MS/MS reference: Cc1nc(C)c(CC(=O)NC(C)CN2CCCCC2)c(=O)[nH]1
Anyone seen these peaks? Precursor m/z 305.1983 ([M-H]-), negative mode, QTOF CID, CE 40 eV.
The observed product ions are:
mz,intensity,formula
135.0560,47,C7H7N2O-
137.0719,46,C7H9N2O-
162.0676,4,C8H8N3O-
163.0512,100,C8H7N2O2-
287.1871,3,C16H23N4O-
305.1998,2,C16H25N4O2-
Ion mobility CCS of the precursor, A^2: 173.2
